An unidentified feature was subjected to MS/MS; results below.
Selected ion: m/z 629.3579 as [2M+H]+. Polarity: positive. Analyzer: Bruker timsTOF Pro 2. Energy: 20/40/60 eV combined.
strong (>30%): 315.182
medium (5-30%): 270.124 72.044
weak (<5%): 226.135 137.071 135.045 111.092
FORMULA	C17H22N4O2
SMILES	CCc1cc(C(=O)Nc2ccc(C(=O)N(C)C)c(C)c2)n(C)n1
